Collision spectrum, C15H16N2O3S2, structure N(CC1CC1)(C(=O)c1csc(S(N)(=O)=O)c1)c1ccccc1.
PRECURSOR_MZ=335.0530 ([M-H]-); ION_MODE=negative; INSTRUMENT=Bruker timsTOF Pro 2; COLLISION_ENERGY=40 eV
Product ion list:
|Peak m/z|Abundance|label|
|:-:|:-:|:-:|
|77.964|100|NO2S-|
|79.981|15|H2NO2S-|
|82.993|4||
|157.012|8||
|159.025|6||
|176.006|5||
|335.054|11|C15H15N2O3S2-|
CCS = 192.4
